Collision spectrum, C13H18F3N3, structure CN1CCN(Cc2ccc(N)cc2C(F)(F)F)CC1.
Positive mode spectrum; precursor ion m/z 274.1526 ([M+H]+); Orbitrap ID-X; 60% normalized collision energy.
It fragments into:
**Minor (below 5%)** 124.0554 [C7H7FN+]	127.0352 [C7H5F2+]
**Moderate (5-30%)** 58.0649 [C3H8N+]
**Major (above 30% of base peak)** 101.1071 [C5H13N2+]	174.0525 [C8H7F3N+]
